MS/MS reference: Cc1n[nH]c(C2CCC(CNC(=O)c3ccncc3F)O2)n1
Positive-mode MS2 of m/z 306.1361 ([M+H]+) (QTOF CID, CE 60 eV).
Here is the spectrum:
m/z = 148.087, h = 21, label = C8H10N3+
m/z = 124.020, h = 88, label = C6H3FNO+
m/z = 122.072, h = 14
m/z = 107.061, h = 10, label = C6H7N2+
m/z = 96.025, h = 100, label = C5H3FN+
m/z = 92.050, h = 8
m/z = 80.050, h = 15, label = C5H6N+
m/z = 76.019, h = 16, label = C5H2N+
Collision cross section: 169.5
